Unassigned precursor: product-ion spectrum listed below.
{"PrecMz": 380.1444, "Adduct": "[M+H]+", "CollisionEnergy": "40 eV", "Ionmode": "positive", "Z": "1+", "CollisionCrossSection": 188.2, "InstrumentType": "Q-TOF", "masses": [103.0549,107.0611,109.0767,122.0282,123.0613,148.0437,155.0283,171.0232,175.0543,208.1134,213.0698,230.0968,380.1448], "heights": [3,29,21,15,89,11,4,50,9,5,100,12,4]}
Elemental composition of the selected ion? C18H23FN3O3S+
Propose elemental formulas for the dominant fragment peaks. 208.1134 C12H15FNO+; 148.0437 C5H10NO2S+; 123.0613 C8H8F+; 122.0282 C3H8NO2S+
Elemental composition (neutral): C18H22FN3O3S
What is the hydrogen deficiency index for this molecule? 9
Can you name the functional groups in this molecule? amide; benzene ring; pyrazole; aryl fluoride
Connectivity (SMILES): Cc1ccc(F)c(CC(=O)N2CCCS(=O)(=O)CC2c2cnn(C)c2)c1
